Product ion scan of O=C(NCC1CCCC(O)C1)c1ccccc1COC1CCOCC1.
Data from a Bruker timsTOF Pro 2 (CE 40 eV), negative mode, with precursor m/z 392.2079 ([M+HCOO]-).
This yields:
strong (>30%): 132.044 244.134
medium (5-30%): 131.038 226.122 224.106
weak (<5%): 214.124 170.097 130.066 346.204 144.045 208.109 232.136
